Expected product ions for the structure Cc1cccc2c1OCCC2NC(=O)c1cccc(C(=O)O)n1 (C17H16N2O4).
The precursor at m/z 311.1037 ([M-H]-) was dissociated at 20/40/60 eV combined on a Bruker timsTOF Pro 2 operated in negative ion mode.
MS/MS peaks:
267.1141:999 107.0507:141 132.0457:139 239.0837:107 78.0360:89 160.0769:83 196.0767:29
CCS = 184.5
